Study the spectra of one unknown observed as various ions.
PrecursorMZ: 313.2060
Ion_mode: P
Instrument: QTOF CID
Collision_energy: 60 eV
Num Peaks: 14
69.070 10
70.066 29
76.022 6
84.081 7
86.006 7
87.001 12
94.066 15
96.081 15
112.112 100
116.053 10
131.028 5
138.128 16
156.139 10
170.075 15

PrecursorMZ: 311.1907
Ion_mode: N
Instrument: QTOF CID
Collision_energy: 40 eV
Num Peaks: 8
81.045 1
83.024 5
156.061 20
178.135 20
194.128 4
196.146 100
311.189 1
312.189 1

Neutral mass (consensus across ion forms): 312.1987 from 313.2060 as [M+H]+, 312.1980 from 311.1907 as [M-H]-
{"formula": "C15H28N4OS", "fragments": "from the [M-H]- precursor, 156.061 C6H10N3S-", "smiles": "CC1CCN(CC(O)CNc2nc(C(C)(C)C)ns2)CC1", "name": "1-[(3-tert-butyl-1,2,4-thiadiazol-5-yl)amino]-3-(4-methylpiperidin-1-yl)propan-2-ol"}
